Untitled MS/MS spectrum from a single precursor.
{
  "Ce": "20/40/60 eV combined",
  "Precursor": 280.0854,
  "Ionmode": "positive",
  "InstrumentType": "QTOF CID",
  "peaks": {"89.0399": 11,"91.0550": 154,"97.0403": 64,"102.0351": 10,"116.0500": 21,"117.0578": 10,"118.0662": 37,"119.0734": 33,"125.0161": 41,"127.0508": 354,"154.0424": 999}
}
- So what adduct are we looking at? [M+H-H2O]+
- If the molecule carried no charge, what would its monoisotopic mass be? 297.0880
- What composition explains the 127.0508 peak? C5H7N2O2+
- To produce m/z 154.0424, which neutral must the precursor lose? C5H6N2O2
- Molecular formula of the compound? C13H16ClN3O3
- How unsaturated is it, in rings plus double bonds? 7
- Top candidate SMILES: n1c(CCOC)noc1CNc1cc(CO)ccc1Cl
